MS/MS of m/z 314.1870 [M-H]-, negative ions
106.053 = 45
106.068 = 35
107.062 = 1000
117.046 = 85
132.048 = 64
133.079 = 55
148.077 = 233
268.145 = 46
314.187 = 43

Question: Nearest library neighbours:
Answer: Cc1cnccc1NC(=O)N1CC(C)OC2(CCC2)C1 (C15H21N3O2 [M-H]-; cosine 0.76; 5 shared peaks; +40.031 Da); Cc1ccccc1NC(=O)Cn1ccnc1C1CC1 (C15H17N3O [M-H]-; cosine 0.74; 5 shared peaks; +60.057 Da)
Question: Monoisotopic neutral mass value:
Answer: 315.1947
Question: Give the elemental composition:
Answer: C18H25N3O2
Question: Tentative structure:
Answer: COc1ccc(C(C)NCC2CCOC2c2ncc[nH]2)cc1C
Question: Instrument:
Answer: Bruker timsTOF Pro 2
Question: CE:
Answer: 40 eV
Question: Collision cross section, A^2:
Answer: 182.2
